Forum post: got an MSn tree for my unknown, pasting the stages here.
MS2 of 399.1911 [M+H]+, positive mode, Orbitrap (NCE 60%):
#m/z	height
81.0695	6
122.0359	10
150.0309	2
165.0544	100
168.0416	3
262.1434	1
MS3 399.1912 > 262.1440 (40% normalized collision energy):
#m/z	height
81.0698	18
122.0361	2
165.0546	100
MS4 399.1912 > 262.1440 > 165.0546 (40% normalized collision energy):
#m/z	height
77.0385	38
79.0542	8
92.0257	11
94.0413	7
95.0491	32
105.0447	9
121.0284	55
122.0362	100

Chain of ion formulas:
C22H27N2O5+ -(C7H7NO2)-> C15H20NO3+ -(C6H11N)-> C9H9O3+
{"formula": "C22H26N2O5", "smiles": "COc1cccc(C(=O)NC2CCCC(OC(=O)Nc3ccccc3)C2)c1OC"}
